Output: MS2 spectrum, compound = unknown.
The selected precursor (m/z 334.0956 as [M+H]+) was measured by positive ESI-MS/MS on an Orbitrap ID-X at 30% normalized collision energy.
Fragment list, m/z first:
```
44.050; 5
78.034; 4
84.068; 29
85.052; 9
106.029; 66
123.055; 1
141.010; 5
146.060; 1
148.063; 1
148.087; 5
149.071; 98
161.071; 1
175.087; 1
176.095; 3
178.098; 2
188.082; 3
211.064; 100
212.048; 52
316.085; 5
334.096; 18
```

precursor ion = C16H17ClN3O3+
fragments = 316.085 C16H15ClN3O2+, 212.048 C10H11ClNO2+, 211.064 C10H12ClN2O+, 149.071 C8H9N2O+, 148.087 C8H10N3+, 106.029 C6H4NO+, 85.052 C4H7NO+, 84.068 C4H8N2+
formula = C16H16ClN3O3
smiles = O=C(COc1ccccc1Cl)NCCNC(=O)c1cccnc1
